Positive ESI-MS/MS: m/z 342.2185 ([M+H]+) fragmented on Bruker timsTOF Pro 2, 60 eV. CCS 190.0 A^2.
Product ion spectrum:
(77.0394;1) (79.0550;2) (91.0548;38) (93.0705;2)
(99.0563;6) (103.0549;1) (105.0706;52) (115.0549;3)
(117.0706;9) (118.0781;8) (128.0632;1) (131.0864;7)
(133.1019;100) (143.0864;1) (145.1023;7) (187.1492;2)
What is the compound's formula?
C20H27N3O2
Structure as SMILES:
CCc1nnc(CNC(=O)C2(c3ccc(C(C)C)cc3)CCCC2)o1
